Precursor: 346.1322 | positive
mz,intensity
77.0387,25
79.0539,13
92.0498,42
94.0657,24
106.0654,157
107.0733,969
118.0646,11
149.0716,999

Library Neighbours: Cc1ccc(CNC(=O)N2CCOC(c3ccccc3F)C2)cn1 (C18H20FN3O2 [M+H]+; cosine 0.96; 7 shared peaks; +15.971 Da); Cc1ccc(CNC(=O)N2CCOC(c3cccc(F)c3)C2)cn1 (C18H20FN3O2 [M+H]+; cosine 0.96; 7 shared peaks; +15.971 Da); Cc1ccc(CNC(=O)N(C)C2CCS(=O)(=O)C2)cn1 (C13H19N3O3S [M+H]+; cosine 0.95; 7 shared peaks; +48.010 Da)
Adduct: [M+H]+
Formula: C18H20ClN3O2
Fragments: 149.0716 C8H9N2O+; 107.0733 C7H9N+; 106.0654 C7H8N+
Smiles: Cc1ccc(CNC(=O)N2CCOC(c3ccccc3Cl)C2)cn1
Name: 2-(2-chlorophenyl)-N-[(6-methylpyridin-3-yl)methyl]morpholine-4-carboxamide
Instrument: Bruker timsTOF Pro 2
Collision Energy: 60 eV
Ccs: 186.6
